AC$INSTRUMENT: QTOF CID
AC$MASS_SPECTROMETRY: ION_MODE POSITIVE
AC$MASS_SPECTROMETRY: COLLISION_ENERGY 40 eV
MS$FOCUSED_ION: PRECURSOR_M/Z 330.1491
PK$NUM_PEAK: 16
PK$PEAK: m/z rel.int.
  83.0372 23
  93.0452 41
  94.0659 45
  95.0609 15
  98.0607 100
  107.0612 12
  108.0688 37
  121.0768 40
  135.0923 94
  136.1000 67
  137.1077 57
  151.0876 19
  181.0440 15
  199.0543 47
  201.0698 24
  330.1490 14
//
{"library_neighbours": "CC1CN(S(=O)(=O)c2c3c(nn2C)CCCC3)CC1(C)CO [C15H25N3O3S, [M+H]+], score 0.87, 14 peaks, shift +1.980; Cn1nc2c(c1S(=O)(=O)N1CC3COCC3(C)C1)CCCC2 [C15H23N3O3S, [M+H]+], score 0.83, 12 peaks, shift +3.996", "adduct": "[M+H]+", "candidate_formulas": "C14H21ClFN5O (-0.1 ppm), C13H21FN5O2P (+0.4 ppm), C14H23N3O4S (+2.7 ppm); 47 CHNOPSFCl formulas within 10 ppm", "formula": "C14H23N3O4S", "fragments": "199.0543 C8H11N2O2S+, 137.1077 C8H13N2+, 136.1000 C8H12N2+, 135.0923 C8H11N2+, 121.0768 C7H9N2+, 108.0688 C6H8N2+, 98.0607 C5H8NO+, 93.0452 C5H5N2+", "rdbe": "5", "smiles": "COC1CN(S(=O)(=O)c2c3c(nn2C)CCCC3)CC1OC"}
